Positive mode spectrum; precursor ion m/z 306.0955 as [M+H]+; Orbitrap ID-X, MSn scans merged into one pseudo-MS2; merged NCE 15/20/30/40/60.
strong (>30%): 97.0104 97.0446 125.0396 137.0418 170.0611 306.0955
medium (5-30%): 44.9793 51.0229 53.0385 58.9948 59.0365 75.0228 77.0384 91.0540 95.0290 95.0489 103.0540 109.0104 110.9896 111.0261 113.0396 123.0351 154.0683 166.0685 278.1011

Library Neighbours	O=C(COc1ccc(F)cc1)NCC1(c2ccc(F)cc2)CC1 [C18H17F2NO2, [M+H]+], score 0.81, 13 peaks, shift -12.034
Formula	C16H16FNO2S
Fragments	170.0611 C8H9FNO2+; 137.0418 C8H9S+; 125.0396 C7H6FO+
Diagnostic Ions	77.0384 = phenyl
Rdbe	9
Smiles	O=C(COc1ccccc1F)NCC1(c2cccs2)CC1
